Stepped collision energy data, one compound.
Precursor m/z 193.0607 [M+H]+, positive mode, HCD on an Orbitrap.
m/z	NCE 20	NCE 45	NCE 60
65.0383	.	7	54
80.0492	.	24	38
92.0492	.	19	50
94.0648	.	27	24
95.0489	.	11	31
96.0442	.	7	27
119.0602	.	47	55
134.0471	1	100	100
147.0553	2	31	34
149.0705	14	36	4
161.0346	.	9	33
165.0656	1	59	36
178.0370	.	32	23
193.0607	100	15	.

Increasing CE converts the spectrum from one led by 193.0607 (C9H9N2O3+) to one led by 134.0471 (C7H6N2O+).
{"fragments": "178.0370 C8H6N2O3+; 165.0656 C8H9N2O2+; 161.0346 C8H5N2O2+; 149.0705 C8H9N2O+; 147.0553 C8H7N2O+; 134.0471 C7H6N2O+; 119.0602 C7H7N2+", "formula": "C9H8N2O3", "smiles": "n1cc2c(O)cc(C(=O)O)cc2n1C", "name": "4-hydroxy-1-methyl-1H-indazole-6-carboxylic acid"}
